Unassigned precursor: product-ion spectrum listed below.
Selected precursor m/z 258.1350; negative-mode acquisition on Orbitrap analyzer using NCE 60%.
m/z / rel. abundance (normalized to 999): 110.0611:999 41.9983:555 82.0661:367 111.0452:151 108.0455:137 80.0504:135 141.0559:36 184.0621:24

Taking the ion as [M-H]-, the neutral mass is 258.1350 + 1.0073 = 259.1423 Da.
Considering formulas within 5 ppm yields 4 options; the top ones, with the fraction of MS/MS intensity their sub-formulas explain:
C8H17F4N5 +1.0 ppm, 15%
C12H21NO5 +1.2 ppm, 99%
C13H25NS2 -2.2 ppm, 21%
C13H17N5O -4.0 ppm, 91%
Note: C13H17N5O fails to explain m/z 111.0452, but C12H21NO5 accounts for it as C6H7O2-.
Top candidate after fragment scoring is C12H21NO5 at +1.2 ppm with RDBE 3.
How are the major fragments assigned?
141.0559 C7H9O3-, loss of C5H11NO2
111.0452 C6H7O2-, loss of C6H13NO3
110.0611 C6H8NO-, loss of C6H12O4
108.0455 C6H6NO-, loss of C6H14O4
82.0661 C5H8N-, loss of C7H12O5
80.0504 C5H6N-, loss of C7H14O5
41.9983 CNO-, loss of C11H20O4; cyanate
All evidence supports C12H21NO5 with the connectivity CC(C)(C)OC(=O)NC(C(=O)O)C1CCOCC1.
